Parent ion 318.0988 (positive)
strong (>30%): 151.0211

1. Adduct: [M+H]+
2. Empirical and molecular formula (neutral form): C17H19NOS2
3. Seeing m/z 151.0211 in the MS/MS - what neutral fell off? C9H13NS
4. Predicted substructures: amide; thioether; benzene ring; piperidine; thiophene
5. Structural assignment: c1ccc(C2CCN(C(=O)c3ccccc3SC)CC2)s1
6. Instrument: Orbitrap ID-X
7. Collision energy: 30% (normalized)
